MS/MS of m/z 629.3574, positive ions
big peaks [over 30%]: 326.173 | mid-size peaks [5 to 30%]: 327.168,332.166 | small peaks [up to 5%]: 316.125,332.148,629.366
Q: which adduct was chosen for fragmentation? [2M+Na]+
Empirical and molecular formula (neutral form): C18H25NO3
MS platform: Bruker timsTOF Pro 2
Energy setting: 20 eV
CCS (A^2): 243.8
